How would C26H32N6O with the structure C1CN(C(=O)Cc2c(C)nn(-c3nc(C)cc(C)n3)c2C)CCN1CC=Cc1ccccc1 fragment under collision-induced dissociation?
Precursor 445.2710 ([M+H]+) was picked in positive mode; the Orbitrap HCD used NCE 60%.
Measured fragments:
strong (>30%): 115.0540 117.0696
medium (5-30%): 91.0540 215.1291
weak (<5%): 174.1025 175.1104 243.1239
